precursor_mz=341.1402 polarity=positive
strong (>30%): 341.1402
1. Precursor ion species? [M+H]+
2. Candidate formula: C18H17FN4O2
3. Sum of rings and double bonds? 12
4. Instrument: Orbitrap ID-X
5. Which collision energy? 20% (normalized)
